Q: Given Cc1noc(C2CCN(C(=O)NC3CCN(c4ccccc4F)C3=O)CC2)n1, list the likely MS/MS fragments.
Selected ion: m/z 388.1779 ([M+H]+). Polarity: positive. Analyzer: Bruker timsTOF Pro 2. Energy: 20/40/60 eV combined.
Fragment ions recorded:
strong (>30%): 168.1134 178.0667 194.0924 221.0724 388.1784
medium (5-30%): 84.0813 94.0657 112.0760 122.0405 123.0921 124.0562 150.0717 151.0871 193.0777
weak (<5%): 82.0656 110.0606
